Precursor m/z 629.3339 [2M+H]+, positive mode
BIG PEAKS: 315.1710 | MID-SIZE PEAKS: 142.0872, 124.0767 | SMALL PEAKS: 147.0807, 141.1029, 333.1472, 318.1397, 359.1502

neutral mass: 314.1630
formula: C18H22N2O3
groups: amide; lactam; phenol; benzene ring
smiles: O=C(C1CCCc2c(O)cccc21)N1CC(N2CCCC2=O)C1
instrument: Bruker timsTOF Pro 2
collision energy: stepped 20/40/60 eV
ccs: 247.5
